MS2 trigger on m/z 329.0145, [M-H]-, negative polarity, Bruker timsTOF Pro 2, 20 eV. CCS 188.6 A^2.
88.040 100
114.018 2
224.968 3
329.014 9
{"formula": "C12H15BrN2O4", "smiles": "COc1cc(Br)ccc1CNC(=O)NCCC(=O)O"}
